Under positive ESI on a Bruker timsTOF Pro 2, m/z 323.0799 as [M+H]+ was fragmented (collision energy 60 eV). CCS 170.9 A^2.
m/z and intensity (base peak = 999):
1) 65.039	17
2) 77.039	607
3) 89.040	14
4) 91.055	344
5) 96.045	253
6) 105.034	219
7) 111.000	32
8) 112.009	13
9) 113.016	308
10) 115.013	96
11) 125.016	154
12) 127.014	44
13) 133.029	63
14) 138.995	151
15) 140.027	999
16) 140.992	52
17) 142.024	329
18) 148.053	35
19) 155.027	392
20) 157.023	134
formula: C15H15ClN2O4
smiles: COC(=O)C(NC(=O)Cc1cc(C)on1)c1ccccc1Cl
